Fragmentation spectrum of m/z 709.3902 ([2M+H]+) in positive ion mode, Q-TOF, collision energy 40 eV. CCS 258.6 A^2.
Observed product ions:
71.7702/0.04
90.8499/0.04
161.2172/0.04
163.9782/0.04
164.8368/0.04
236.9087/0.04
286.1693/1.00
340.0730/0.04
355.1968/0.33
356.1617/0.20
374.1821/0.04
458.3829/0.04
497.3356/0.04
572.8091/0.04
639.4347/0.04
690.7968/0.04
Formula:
C17H22N8O
For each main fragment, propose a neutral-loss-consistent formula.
355.1968 C17H23N8O+
Rings/DBs:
11
